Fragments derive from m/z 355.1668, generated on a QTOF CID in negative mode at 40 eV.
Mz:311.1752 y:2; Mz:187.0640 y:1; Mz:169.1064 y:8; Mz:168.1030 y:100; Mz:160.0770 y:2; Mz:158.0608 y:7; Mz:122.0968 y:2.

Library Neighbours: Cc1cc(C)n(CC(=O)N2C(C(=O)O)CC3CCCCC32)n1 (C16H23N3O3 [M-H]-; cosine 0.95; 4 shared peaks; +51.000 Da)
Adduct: [M-H]-
Formula: C20H24N2O4
Fragments: 168.1030 C9H14NO2-, 158.0608 C10H8NO-
Smiles: CN1C(=O)CC(C(=O)N2C(C(=O)O)CC3CCCCC32)c2ccccc21
